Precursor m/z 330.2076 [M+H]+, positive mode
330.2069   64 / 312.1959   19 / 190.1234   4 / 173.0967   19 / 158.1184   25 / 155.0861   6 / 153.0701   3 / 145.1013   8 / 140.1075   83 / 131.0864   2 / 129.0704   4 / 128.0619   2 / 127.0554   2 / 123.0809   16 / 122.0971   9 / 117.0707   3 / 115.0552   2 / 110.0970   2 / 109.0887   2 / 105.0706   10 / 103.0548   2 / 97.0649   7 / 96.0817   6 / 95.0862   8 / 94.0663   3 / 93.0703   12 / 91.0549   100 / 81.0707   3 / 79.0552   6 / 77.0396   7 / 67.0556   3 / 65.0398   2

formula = C20H27NO3
diagnostic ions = 91.0549 = benzyl/tropylium; 77.0396 = phenyl
smiles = O=C(CC1CC(c2ccccc2)C1)NC1CC(O)C12CCOCC2
name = N-[(1R,3R)-3-hydroxy-7-oxaspiro[3.5]nonan-1-yl]-2-(3-phenylcyclobutyl)acetamide
instrument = Bruker timsTOF Pro 2
collision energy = 20/40/60 eV combined
ccs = 180.9
